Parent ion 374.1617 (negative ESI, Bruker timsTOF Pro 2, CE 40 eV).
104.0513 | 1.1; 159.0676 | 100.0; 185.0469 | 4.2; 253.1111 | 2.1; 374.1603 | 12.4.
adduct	[M-H]-
candidate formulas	C13H31ClN3O5P (0.0 ppm), C21H21N5O2 (-1.5 ppm), C10H24ClF2N9O2 (-5.3 ppm); 72 CHNOPSFCl formulas within 10 ppm
formula	C21H21N5O2
fragments	185.0469 C9H5N4O-; 159.0676 C8H7N4-
smiles	O=C(Nc1cc(-c2ccncc2)n[nH]1)C1CCN(C(=O)c2ccccc2)CC1
